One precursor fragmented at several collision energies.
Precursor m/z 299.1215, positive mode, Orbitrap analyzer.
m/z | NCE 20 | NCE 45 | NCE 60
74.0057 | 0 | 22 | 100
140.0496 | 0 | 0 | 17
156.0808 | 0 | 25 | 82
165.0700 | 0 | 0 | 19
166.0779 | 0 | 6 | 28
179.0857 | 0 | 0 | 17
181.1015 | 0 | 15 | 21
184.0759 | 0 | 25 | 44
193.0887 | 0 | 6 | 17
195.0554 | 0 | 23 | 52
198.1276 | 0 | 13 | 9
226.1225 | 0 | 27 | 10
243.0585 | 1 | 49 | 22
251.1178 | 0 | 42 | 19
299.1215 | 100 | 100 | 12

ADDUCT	[M+H]+
FORMULA	C17H18N2OS
SMILES	CSc1nc(=O)c2c([nH]1)-c1ccccc1CC21CCCC1
